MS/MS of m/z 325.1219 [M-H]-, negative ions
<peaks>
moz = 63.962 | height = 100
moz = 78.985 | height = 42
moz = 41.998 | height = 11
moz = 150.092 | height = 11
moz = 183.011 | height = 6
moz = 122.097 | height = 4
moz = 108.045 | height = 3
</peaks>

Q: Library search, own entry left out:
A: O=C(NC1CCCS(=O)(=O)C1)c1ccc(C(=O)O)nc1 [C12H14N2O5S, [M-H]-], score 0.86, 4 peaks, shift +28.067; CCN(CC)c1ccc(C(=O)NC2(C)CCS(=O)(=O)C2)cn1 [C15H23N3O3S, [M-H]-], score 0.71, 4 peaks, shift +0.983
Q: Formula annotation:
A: C15H22N2O4S
Q: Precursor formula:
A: C15H21N2O4S-
Q: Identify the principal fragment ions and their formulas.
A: 150.092 C9H12NO-, 122.097 C8H12N-, 78.985 CH3O2S-, 63.962 O2S-, 41.998 CNO-
Q: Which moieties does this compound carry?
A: amide; sulfone; pyridine
Q: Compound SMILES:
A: CC(C)Cc1cc(C(=O)NC2(C)CCS(=O)(=O)C2)cc(=O)[nH]1
Q: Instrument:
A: Orbitrap ID-X
Q: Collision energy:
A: 60% (normalized)
